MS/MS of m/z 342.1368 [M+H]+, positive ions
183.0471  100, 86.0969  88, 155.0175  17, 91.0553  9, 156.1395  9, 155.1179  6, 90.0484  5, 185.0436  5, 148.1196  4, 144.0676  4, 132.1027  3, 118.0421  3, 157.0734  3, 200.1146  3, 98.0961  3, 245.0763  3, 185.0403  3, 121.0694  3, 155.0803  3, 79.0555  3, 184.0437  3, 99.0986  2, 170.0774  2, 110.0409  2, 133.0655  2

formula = C16H23NO5S
fragments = 183.0471 C9H11O2S+, 155.0175 C7H7O2S+, 86.0969 C5H12N+
diagnostic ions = 91.0553 = benzyl/tropylium; 86.0969 = leucine/isoleucine immonium
name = (2R)-2-{2-[3-(ethanesulfonyl)phenyl]acetamido}-4-methylpentanoic acid
smiles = CCS(=O)(=O)c1cccc(CC(=O)NC(CC(C)C)C(=O)O)c1
instrument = Bruker timsTOF Pro 2
collision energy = 40 eV
ccs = 188.1
